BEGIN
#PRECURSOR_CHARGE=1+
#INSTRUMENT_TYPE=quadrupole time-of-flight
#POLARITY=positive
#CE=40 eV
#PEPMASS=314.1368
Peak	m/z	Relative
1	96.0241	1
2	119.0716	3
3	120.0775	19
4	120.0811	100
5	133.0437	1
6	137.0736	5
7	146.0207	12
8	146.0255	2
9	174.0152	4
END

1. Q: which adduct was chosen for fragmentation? [M+Na]+
2. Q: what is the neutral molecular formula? C16H21NO4
3. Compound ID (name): 2-{[1-(methoxymethyl)cyclobutyl]formamido}-3-phenylpropanoic acid
4. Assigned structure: COCC1(C(=O)NC(Cc2ccccc2)C(=O)O)CCC1
